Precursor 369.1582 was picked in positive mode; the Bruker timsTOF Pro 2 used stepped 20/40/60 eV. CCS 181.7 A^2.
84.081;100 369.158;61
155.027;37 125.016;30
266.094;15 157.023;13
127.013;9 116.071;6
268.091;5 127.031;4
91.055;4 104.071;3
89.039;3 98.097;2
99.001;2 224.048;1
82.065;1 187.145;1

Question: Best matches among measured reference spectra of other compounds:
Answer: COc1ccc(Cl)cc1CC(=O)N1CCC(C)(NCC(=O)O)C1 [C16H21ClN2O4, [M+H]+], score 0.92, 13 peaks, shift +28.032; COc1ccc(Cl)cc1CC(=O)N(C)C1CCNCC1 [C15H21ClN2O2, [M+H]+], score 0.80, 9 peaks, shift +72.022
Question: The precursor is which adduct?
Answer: [M+H]+
Question: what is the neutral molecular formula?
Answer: C18H25ClN2O4
Question: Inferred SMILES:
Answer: CCN(CC(=O)O)C1CCN(C(=O)Cc2cc(Cl)ccc2OC)CC1
